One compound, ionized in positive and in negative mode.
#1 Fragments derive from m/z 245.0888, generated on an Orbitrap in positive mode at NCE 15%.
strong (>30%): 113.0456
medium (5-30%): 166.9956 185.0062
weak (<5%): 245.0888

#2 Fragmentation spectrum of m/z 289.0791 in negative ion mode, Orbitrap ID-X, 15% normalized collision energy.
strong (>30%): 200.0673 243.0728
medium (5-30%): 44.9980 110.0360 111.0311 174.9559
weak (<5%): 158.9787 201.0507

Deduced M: 244.0815 from 245.0888 as [M+H]+; 244.0809 from 289.0791 as [M+HCOO]-.
formula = C8H12N4O5
fragments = from the [M+HCOO]- precursor, 243.0728 C8H11N4O5-, 200.0673 C7H10N3O4-, 111.0311 C3H3N4O-, 110.0360 C4H4N3O-
np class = Carbohydrates / Nucleosides / Purine nucleos(t)ides
smiles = Nc1ncn(C2OC(CO)C(O)C2O)c(=O)n1
name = 5-azacytidine
reported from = Streptomyces sparsogenes
